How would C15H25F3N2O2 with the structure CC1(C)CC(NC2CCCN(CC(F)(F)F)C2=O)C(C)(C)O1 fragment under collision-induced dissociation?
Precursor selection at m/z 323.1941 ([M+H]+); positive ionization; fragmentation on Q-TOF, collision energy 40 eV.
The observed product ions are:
m (5-30%): m/z 70.0654, 109.1017, 112.0376, 122.0970, 124.1127, 140.1077, 180.0638, 181.0710, 197.0899, 267.1316
s (>30%): m/z 152.0689, 249.1210
Ion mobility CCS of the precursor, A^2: 173.0
